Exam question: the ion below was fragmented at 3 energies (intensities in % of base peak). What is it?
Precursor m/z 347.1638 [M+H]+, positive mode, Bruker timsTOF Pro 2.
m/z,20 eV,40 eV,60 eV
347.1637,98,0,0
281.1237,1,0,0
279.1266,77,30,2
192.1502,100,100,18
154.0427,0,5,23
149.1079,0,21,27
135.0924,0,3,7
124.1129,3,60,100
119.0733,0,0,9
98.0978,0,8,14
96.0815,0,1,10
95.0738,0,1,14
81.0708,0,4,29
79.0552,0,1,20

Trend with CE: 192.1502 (C11H18N3+) dominant early, 124.1129 (C8H14N+) dominant late.
1. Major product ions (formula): 279.1266 C15H20ClN2O+; 192.1502 C11H18N3+; 154.0427 C8H9ClN+; 149.1079 C9H13N2+; 124.1129 C8H14N+; 98.0978 C6H12N+; 95.0738 C6H9N+; 81.0708 C6H9+
2. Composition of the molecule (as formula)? C18H23ClN4O
3. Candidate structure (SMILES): c1(NC(=O)C(C)N2CCC(Cn3cccn3)CC2)ccccc1Cl
